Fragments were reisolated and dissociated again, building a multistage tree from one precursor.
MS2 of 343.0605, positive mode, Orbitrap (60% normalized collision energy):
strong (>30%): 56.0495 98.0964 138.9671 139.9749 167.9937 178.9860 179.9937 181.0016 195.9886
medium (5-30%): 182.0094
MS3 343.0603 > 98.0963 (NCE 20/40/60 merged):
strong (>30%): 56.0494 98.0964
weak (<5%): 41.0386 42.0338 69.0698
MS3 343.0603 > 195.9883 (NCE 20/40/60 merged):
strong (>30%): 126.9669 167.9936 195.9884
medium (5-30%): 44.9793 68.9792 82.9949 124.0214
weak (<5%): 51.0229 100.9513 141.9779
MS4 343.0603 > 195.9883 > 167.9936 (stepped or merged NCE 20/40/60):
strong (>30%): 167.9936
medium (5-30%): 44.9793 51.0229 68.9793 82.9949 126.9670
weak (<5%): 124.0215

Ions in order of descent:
C14H19N2O2S3+ -(C8H7NO2S3)-> C6H12N+
C14H19N2O2S3+ -(C6H13NOS)-> C8H6NOS2+ -(CO)-> C7H6NS2+
1. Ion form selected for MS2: [M+H]+
2. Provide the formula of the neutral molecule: C14H18N2O2S3
3. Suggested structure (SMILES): Cc1nc(-c2ccc(S(=O)(=O)N3CCC(C)CC3)s2)cs1
